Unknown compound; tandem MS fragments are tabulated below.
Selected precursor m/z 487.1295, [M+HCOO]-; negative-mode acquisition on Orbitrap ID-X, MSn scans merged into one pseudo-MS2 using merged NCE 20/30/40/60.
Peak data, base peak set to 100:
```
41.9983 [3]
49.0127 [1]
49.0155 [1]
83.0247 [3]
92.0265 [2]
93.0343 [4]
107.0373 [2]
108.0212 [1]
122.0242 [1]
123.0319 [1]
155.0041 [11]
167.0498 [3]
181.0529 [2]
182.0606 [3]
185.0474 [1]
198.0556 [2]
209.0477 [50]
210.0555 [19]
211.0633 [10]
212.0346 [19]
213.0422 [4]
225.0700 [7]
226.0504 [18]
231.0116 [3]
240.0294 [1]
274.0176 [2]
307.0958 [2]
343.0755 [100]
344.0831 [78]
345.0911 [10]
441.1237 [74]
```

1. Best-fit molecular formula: C21H22N4O5S
2. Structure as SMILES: c1(COc2ccc(C(=O)Nc3ccc(S(=O)(=O)N(C)C4CC4)cc3)cc2)noc(C)n1
